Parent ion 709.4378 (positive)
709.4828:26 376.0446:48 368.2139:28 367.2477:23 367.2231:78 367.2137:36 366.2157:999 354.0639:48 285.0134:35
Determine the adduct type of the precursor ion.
[2M+Na]+
Neutral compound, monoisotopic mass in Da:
343.2260
Provide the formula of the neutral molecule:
C20H29N3O2
Peak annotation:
366.2157 C20H29N3NaO2+
Instrument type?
Bruker timsTOF Pro 2
Collision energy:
stepped 20/40/60 eV
Collision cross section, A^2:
270.3
